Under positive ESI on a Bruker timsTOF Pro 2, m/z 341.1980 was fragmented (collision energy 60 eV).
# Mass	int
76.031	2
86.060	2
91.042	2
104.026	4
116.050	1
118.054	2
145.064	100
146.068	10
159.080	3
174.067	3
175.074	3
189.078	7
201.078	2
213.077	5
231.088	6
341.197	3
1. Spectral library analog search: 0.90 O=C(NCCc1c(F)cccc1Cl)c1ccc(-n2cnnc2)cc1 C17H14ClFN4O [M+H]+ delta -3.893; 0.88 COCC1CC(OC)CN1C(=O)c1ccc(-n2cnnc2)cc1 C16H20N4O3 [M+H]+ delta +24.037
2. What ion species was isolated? [M+H]+
3. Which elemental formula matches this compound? C19H24N4O2
4. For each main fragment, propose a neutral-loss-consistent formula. 231.088 C11H11N4O2+, 213.077 C11H9N4O+, 189.078 C9H9N4O+
5. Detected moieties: amide, alcohol, benzene ring, pyrrolidine
6. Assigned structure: O=C(c1ccc(-n2cnnc2)cc1)N1CC(O)CC1C1CCCCC1
